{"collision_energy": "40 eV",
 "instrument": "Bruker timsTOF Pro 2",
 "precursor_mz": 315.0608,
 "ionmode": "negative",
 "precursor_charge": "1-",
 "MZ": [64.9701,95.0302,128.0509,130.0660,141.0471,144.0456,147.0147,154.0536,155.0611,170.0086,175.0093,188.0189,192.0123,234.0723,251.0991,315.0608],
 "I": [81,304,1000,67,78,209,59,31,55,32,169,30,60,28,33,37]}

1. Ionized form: [M-H]-
2. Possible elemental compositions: C16H13FN2O2S (-0.3 ppm), C24H9F (-2.4 ppm), C18H14ClFO2 (+4.6 ppm), C11H8F4N6O (-4.7 ppm), C17H14FO3P (+5.1 ppm); 78 CHNOPSFCl formulas within 10 ppm
3. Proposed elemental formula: C16H13FN2O2S
4. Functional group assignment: sulfonamide, benzene ring, pyridine, aryl fluoride
5. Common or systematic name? N-[(4-fluorophenyl)methyl]isoquinoline-5-sulfonamide
6. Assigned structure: O=S(=O)(NCc1ccc(F)cc1)c1cccc2cnccc12
